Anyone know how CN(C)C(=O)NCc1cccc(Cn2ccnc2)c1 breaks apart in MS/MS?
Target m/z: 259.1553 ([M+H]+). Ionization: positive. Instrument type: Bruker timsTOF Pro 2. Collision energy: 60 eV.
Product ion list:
m/z & Relative intensity (%) & Annotation \\
72.0452 & 100 & C3H6NO+ \\
77.0395 & 51 & C6H5+ \\
79.0549 & 23 & C6H7+ \\
91.0550 & 33 & C7H7+ \\
103.0547 & 27 & C8H7+ \\
104.0626 & 8 & C8H8+ \\
105.0703 & 34 & C8H9+ \\
117.0580 & 10 & C8H7N+ \\
118.0652 & 8 & C8H8N+ \\
128.0498 & 3 & C9H6N+ \\
146.0605 & 13 & C9H8NO+ \\
CCS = 159.0
